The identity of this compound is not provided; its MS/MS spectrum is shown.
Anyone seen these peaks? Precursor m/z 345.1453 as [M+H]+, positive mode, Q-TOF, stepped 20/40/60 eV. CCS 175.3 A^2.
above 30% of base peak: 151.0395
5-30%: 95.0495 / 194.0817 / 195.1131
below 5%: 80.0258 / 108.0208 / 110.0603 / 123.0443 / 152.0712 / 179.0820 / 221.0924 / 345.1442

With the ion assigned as [M+H]+, the free molecule has mass 345.1453 - 1.0073 = 344.1380.
Neutral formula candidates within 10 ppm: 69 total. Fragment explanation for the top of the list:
C11H20N8O3S +0.3 ppm, 100%
C15H21FN2O6 -1.0 ppm, 100%
C18H20N2O5 +2.3 ppm, 100%
Equal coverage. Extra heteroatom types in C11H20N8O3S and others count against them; C18H20N2O5 stands (+2.3 ppm, RDBE 10).
Can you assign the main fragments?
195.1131 C10H15N2O2+, loss of C8H6O3
194.0817 C10H12NO3+, loss of C8H9NO2
152.0712 C8H10NO2+, loss of C10H11NO3
151.0395 C8H7O3+, loss of C10H14N2O2
110.0603 C6H8NO+, loss of C12H13NO4
108.0208 C6H4O2+, loss of C12H17N2O3
95.0495 C6H7O+, loss of C12H14N2O4
Explained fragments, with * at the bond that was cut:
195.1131 *NCCOc1cccc(NC(C)=O)c1
194.0817 *CCNC(=O)c1ccc(OC)cc1O
152.0712 *Oc1cccc(NC(C)=O)c1
151.0395 *C(=O)c1ccc(OC)cc1O
Note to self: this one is COc1ccc(C(=O)NCCOc2cccc(NC(C)=O)c2)c(O)c1, C18H20N2O5.
